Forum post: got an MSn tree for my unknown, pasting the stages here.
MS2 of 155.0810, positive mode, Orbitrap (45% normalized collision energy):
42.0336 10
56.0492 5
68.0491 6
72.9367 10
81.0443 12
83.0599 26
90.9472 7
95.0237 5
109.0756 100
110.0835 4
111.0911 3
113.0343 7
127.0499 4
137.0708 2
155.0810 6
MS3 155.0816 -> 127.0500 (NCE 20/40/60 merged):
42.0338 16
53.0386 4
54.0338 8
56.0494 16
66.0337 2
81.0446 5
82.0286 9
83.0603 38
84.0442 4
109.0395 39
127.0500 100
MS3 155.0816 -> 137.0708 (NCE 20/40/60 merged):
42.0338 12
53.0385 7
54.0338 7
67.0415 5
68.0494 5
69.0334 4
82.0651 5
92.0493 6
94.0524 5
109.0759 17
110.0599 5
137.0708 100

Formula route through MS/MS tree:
C7H11N2O2+ -(C2H4)-> C5H7N2O2+
C7H11N2O2+ -(H2O)-> C7H9N2O+
{"adduct": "[M+H]+", "formula": "C7H10N2O2", "name": "3-ethyl-1-methyl-1H-pyrazole-4-carboxylic acid", "smiles": "CCc1nn(C)cc1C(=O)O"}
